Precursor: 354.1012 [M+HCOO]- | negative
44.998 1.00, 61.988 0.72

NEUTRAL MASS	309.1035
CANDIDATE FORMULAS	C13H21F2NOS2 (-0.9 ppm), C15H19NO4S (-1.6 ppm), C9H18F3NO7 (-1.7 ppm), C12H17F2NO6 (+2.0 ppm), C13H13F2N5O2 (-2.4 ppm); 19 CHNOPSFCl formulas within 5 ppm
FORMULA	C15H19NO4S
PRECURSOR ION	C16H20NO6S-
SMILES	CS(=O)(=O)C1CCN(C(=O)Cc2ccc3c(c2)CCO3)C1
INSTRUMENT	Orbitrap ID-X
COLLISION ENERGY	stepped or merged NCE 15/20/60
